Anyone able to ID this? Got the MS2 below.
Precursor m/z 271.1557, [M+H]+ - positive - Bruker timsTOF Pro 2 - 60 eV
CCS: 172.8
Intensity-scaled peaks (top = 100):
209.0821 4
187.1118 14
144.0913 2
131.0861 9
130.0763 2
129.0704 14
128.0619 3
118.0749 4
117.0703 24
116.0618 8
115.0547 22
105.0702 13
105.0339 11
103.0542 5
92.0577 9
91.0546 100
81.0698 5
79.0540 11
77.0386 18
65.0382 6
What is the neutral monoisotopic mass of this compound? 270.1481
Calculated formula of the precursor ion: C15H19N4O+
Which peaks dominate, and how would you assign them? 117.0703 C9H9+; 115.0547 C9H7+; 91.0546 C7H7+
Looking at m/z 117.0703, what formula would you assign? C9H9+
Interpret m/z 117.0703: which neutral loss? C6H10N4O
Diagnostic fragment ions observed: 105.0339 = benzoyl; 91.0546 = benzyl/tropylium; 77.0386 = phenyl
Based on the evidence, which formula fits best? C15H18N4O
Ring/double-bond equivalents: 9
Which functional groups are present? amide; benzene ring
Canonical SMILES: O=C(Nc1nnc[nH]1)c1ccc(C2CCCCC2)cc1
